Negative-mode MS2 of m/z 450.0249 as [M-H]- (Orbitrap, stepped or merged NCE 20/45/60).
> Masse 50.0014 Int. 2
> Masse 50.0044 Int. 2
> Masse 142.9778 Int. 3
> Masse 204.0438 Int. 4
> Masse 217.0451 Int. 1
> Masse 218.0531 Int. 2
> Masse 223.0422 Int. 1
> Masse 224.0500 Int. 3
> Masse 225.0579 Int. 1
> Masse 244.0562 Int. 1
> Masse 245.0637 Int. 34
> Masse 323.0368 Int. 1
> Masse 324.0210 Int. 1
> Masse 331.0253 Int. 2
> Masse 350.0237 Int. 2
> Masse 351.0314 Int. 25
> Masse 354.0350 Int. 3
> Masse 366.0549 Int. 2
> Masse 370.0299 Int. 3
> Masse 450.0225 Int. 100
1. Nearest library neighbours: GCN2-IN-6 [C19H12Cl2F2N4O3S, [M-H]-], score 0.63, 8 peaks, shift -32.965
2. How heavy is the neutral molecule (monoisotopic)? 451.0317
3. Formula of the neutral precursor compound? C18H12ClF2N5O3S
4. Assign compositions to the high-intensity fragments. 245.0637 C12H7F2N4-
5. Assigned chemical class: Pyridines and derivatives / Pyridinesulfonamides
6. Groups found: methoxy, aniline nitrogen, sulfonamide, benzene ring, pyridine, pyrimidine, aryl fluoride
7. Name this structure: GCN2iB
8. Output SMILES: O=S(=O)(Nc1ccc(F)c(C#Cc2cnc(N)nc2)c1F)c1cc(Cl)cnc1OC
